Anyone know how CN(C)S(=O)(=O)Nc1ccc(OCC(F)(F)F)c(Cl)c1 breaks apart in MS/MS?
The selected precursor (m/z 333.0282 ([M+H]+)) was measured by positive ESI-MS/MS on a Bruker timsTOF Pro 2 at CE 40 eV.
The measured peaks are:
Minor (0-5%): m/z 78.0336, 114.9952, 120.0447
Intermediate (5-30%): m/z 80.0133, 83.0105, 106.0288, 196.9979
Dominant (30-100%): m/z 142.0062, 224.0093
